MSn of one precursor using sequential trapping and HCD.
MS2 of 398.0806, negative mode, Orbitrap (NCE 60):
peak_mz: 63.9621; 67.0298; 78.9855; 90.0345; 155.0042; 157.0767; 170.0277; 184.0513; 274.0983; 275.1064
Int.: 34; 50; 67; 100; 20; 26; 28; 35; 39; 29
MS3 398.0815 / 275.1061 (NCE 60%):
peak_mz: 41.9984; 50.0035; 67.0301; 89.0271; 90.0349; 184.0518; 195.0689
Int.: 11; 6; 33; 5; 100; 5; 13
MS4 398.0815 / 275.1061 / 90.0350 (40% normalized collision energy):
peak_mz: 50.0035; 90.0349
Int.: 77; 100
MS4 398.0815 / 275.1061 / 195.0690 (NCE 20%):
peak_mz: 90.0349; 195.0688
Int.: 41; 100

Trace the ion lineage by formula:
C19H16N3O5S-, minus C2H3O4S gives C17H13N3O-, minus C11H9N2O gives C6H4N-
C19H16N3O5S-, minus C2H3O4S gives C17H13N3O-, minus C4H4N2 gives C13H9NO-
1. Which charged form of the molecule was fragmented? [M-H]-
2. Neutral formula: C19H17N3O5S
3. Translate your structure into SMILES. CS(=O)(=O)c1cc(NC(=O)c2ccc(Cn3cccn3)cc2)cc(C(=O)O)c1
